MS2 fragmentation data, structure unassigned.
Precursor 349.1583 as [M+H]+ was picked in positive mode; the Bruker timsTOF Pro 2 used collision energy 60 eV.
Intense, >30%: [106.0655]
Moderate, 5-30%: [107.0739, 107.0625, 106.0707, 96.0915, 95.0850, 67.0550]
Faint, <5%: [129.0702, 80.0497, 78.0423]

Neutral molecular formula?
C18H24N2O3S
What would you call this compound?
N-(4-{[(prop-2-en-1-yl)sulfamoyl]methyl}phenyl)bicyclo[2.2.1]heptane-2-carboxamide
Propose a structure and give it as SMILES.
C=CCNS(=O)(=O)Cc1ccc(NC(=O)C2CC3CCC2C3)cc1
